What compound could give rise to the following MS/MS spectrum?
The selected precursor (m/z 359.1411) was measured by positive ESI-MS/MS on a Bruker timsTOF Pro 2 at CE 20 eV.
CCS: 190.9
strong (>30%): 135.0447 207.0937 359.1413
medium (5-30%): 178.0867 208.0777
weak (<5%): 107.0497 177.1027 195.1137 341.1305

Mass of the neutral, [M+H]+ basis: 359.1411 - 1.0073 = 358.1338 Da
Formula: C19H19FN2O4, +2.6 ppm, RDBE 11 (one of 91 candidates at 10 ppm).
With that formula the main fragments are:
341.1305 C19H18FN2O3+, loss of water (H2O)
208.0777 C11H11FNO2+, loss of C8H9NO2
207.0937 C11H12FN2O+, loss of C8H8O3
178.0867 C10H12NO2+, loss of C9H8FNO2
177.1027 C10H13N2O+, loss of C9H7FO3
Bond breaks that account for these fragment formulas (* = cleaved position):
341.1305 *c1ccc(F)cc1CC(*)C(=O)NCCNC(=O)c1cccc(OC)c1
208.0777 *CCNC(=O)C1Cc2cc(F)ccc2O1
178.0867 *CCNC(=O)c1cccc(OC)c1
Answer: C19H19FN2O4, COc1cccc(C(=O)NCCNC(=O)C2Cc3cc(F)ccc3O2)c1
